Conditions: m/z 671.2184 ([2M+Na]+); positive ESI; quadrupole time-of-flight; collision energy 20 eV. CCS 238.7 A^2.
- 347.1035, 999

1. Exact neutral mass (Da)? 324.1144
2. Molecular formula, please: C15H20N2O4S
3. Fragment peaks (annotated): 347.1035 C15H20N2NaO4S+
